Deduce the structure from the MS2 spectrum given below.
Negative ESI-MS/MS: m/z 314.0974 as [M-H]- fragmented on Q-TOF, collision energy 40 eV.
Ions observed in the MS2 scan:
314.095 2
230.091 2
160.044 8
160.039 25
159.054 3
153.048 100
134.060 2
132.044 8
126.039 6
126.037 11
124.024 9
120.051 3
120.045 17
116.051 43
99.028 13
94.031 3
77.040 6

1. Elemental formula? C16H17N3O2S
2. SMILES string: O=C(CNC(=O)c1ccccc1)NCc1csc(C2CC2)n1
